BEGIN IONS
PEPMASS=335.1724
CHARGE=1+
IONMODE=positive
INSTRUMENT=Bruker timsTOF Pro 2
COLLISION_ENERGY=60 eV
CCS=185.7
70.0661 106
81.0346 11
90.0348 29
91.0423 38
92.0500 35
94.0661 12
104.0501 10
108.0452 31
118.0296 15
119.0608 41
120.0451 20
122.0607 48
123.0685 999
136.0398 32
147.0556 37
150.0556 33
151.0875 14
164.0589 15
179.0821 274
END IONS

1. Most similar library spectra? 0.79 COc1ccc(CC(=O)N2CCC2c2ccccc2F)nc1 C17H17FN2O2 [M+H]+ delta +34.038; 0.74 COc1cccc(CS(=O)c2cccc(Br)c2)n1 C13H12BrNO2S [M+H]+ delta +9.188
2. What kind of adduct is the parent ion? [M+H]+
3. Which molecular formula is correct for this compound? C16H22N4O4
4. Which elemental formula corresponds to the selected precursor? C16H23N4O4+
5. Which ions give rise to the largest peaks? 179.0821 C9H11N2O2+, 150.0556 C8H8NO2+, 147.0556 C8H7N2O+, 122.0607 C7H8NO+, 119.0608 C7H7N2+, 92.0500 C6H6N+, 91.0423 C6H5N+, 70.0661 C4H8N+
6. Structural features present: amide; methoxy; pyridine; pyrrolidine
7. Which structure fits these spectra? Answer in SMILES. CNC(=O)C1CCCN1C(=O)CNC(=O)c1cc(C)nc(OC)c1
